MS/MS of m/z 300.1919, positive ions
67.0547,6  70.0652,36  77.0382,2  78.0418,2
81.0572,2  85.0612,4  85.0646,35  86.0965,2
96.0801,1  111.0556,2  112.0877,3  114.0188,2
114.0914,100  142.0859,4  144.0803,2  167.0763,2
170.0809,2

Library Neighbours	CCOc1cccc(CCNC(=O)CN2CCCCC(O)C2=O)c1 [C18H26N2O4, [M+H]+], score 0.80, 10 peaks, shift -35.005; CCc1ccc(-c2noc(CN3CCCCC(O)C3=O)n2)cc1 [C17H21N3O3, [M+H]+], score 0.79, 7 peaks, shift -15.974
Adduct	[M+H]+
Candidate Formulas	C14H25N3O4 (+0.4 ppm), C17H24F3N (-4.9 ppm), C13H28F2NO2P (+6.9 ppm), C12H22FN7O (-7.9 ppm), C10H21N9O2 (+9.4 ppm); 14 CHNOPSFCl formulas within 10 ppm
Formula	C14H25N3O4
Smiles	CNC(=O)C(C)(C)CNC(=O)CN1CCCCC(O)C1=O
Name	3-[2-(3-hydroxy-2-oxoazepan-1-yl)acetamido]-N,2,2-trimethylpropanamide
Instrument	Bruker timsTOF Pro 2
Collision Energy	60 eV
Ccs	171.9
